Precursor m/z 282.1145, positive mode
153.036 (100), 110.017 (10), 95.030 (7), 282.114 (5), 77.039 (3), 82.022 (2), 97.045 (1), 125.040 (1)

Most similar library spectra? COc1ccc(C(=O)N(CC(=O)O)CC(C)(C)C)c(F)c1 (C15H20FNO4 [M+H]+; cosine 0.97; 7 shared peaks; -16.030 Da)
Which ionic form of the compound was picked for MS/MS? [M+H]+
What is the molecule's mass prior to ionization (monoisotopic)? 281.1063
Based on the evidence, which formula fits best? C14H16FNO4
Annotated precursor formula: C14H17FNO4+
Which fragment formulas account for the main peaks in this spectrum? 153.036 C8H6FO2+, 110.017 C6H3FO+, 95.030 C6H4F+
Elucidated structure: COc1ccc(C(=O)N(CC(=O)O)CC2CC2)c(F)c1
MS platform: Bruker timsTOF Pro 2
CE: stepped 20/40/60 eV
CCS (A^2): 159.5
